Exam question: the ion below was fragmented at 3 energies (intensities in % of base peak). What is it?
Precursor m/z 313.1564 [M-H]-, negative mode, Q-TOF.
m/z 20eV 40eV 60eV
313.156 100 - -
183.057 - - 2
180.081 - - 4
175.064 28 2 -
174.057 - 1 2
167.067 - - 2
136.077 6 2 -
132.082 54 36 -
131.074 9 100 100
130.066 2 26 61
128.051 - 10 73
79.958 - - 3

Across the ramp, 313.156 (C18H21N2O3-) is the base peak at the low end and 131.074 (C9H9N-) at the high end.
Peak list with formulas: 175.064 C10H9NO2-, 132.082 C9H10N-, 131.074 C9H9N-, 130.066 C9H8N-, 128.051 C9H6N-. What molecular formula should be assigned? C18H22N2O3. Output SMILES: CCCc1nc(C)c(CN2CCCc3c(C(=O)O)cccc32)o1. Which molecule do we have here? 1-[(4-methyl-2-propyl-1,3-oxazol-5-yl)methyl]-1,2,3,4-tetrahydroquinoline-5-carboxylic acid.
